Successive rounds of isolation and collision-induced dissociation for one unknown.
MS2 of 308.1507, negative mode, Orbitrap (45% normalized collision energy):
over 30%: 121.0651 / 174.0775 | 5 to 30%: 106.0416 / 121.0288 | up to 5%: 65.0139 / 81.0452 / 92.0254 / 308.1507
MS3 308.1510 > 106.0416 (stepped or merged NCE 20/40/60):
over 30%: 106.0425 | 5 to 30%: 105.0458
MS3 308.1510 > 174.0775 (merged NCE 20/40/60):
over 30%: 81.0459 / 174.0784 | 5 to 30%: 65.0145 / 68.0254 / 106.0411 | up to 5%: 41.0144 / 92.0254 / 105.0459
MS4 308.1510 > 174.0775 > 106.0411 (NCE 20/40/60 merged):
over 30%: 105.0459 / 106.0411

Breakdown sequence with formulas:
C17H18N5O- -(C12H14N2O)-> C5H4N3-
C17H18N5O- -(C9H10O)-> C8H8N5- -(C3H4N2)-> C5H4N3-
- Selected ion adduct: [M-H]-
- Determine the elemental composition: C17H19N5O
- Inferred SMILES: c1nc(NCCc2cccc(OC)c2)cc(-n2ccnc2C)n1
